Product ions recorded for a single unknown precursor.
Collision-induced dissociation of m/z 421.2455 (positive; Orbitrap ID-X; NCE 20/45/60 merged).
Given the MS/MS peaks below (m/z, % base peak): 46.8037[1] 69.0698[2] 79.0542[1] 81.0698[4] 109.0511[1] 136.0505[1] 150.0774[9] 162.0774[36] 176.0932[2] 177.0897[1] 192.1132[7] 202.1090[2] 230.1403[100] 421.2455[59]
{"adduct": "[M+H]+", "formula": "C22H28N8O", "groups": "aniline nitrogen; piperidine; imidazole; pyrimidine", "smiles": "Cc1cc(N2CCC(COc3ccc4nc(C(C)(C)C)cn4n3)CC2)n2ncnc2n1"}
